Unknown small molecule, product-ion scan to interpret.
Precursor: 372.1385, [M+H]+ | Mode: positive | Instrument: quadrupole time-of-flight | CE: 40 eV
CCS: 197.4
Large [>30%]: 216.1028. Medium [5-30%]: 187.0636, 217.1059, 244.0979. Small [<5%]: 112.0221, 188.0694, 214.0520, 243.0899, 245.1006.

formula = C19H21N3O3S
smiles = s1cc(C)nc1CNC(=O)c1cc2c(OCC)cc3c(c2[nH]1)OC(C)C3
